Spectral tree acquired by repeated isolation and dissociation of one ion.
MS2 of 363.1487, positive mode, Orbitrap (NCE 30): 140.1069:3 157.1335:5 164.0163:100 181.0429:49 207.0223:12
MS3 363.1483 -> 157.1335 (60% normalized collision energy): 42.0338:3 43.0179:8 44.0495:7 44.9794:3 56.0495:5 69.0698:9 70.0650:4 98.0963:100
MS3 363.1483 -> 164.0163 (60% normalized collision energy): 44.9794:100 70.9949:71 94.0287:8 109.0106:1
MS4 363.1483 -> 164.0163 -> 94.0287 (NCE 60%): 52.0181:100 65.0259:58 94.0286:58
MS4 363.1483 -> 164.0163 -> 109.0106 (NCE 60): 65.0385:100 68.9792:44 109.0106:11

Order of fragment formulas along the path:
C17H23N4O3S+ -(C9H6N2O2S)-> C8H17N2O+
C17H23N4O3S+ -(C9H17N3O2)-> C8H6NOS+ -(C3H2S)-> C5H4NO+
C17H23N4O3S+ -(C9H17N3O2)-> C8H6NOS+ -(C2HNO)-> C6H5S+
Determine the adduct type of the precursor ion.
[M+H]+
Identify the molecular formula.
C17H22N4O3S
Translate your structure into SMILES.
CC(=O)N1CCC(CNC(=O)NCc2csc(-c3ccco3)n2)CC1
